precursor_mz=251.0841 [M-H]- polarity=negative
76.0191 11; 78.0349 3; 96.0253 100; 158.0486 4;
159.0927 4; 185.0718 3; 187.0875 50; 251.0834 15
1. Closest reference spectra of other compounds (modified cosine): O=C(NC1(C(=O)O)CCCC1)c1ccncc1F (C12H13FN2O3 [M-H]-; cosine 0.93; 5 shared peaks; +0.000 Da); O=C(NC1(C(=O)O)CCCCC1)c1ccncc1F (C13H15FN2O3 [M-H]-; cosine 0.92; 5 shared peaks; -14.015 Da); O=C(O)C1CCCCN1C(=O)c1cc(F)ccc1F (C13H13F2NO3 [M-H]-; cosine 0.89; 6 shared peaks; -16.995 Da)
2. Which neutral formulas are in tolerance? C12H13FN2O3 (+1.4 ppm), C8H12N8S (+3.2 ppm), C6H14FN6O2P (+5.5 ppm), C7H13F5N2O2 (+6.6 ppm), C12H13F5 (-9.4 ppm); 20 CHNOPSFCl formulas within 10 ppm
3. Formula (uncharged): C12H13FN2O3
4. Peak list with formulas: 187.0875 C11H11N2O-; 185.0718 C11H9N2O-; 159.0927 C10H11N2-; 158.0486 C9H6N2O-; 96.0253 C5H3FN-; 76.0191 C5H2N-
5. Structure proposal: O=C(O)C1CCCCN1C(=O)c1ccncc1F
6. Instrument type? Bruker timsTOF Pro 2
7. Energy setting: stepped 20/40/60 eV
